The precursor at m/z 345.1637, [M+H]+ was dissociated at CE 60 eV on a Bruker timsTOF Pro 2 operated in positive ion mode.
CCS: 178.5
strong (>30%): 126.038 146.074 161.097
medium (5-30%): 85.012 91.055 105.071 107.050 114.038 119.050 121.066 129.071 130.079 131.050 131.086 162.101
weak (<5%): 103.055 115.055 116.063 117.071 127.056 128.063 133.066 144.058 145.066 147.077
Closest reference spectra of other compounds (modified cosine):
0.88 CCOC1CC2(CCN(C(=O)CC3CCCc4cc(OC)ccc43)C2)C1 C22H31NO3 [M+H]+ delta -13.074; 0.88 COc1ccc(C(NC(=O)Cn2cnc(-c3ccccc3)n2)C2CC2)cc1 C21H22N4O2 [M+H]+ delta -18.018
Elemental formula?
C19H24N2O2S
Assign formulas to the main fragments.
161.097 C11H13O+; 146.074 C10H10O+; 126.038 C6H8NS+; 114.038 C5H8NS+; 91.055 C7H7+
SMILES:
COc1ccc2c(c1)CCCC2CC(=O)NCCc1csc(C)n1
